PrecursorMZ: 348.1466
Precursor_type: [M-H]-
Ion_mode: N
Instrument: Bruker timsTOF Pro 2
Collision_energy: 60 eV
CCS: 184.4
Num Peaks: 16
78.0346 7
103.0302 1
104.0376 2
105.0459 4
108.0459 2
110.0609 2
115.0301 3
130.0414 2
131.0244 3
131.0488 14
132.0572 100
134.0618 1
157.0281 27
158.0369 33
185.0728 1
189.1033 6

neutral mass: 349.1539
fragments: 158.0369 C8H4N3O-; 132.0572 C7H6N3-; 78.0346 C5H4N-
formula: C19H19N5O2
groups: amide, benzene ring, pyridine, piperidine, pyrazole
smiles: O=C(Nc1cccc2cn[nH]c12)C1CCCCN1C(=O)c1cccnc1
